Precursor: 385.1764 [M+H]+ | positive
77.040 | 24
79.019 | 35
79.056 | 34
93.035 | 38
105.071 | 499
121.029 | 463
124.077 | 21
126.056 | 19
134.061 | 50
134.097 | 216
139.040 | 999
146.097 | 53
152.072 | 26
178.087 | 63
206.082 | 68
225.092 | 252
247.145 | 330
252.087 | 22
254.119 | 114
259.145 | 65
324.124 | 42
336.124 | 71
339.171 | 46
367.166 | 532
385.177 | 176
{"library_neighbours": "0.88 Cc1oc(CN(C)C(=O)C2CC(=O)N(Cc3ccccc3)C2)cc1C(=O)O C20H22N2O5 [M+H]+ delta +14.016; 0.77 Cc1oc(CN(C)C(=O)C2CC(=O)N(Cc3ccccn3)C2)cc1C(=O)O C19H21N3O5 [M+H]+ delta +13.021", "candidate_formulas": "C17H20F4N6 (+1.5 ppm), C21H24N2O5 (+1.6 ppm), C11H22F2N8O5 (+2.6 ppm), C15H26F2N2O7 (-4.4 ppm), C18H34ClFOS2 (-8.4 ppm); 95 CHNOPSFCl formulas within 10 ppm", "formula": "C21H24N2O5", "fragments": "367.166 C21H23N2O4+; 247.145 C14H19N2O2+; 139.040 C7H7O3+; 121.029 C7H5O2+; 105.071 C8H9+", "smiles": "o1c(CN(C)C(=O)C2CC(=O)N(CCc3ccccc3)C2)cc(C(=O)O)c1C", "instrument": "Bruker timsTOF Pro 2", "collision_energy": "stepped 20/40/60 eV", "ccs": "208.9"}
